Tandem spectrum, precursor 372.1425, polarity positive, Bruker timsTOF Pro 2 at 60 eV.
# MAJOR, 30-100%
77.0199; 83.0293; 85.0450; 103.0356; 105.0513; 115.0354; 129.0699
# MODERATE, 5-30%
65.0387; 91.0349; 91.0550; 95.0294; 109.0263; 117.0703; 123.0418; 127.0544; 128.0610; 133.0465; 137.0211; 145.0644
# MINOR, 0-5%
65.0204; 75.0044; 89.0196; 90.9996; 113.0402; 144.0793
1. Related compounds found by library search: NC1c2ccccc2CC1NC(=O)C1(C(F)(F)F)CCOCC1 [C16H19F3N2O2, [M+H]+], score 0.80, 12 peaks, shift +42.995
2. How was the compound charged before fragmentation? [M+H]+
3. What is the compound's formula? C18H20F3NO4
4. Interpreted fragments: 137.0211 C5H4F3O+, 129.0699 C10H9+, 128.0610 C10H8+, 123.0418 C5H6F3+, 115.0354 C6H5F2+, 105.0513 C5H7F2+, 103.0356 C5H5F2+, 77.0199 C3H3F2+
5. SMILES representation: C(F)(F)(F)C1(C(=O)N2CC(C(=O)O)C(c3ccccc3)C2)CCOCC1
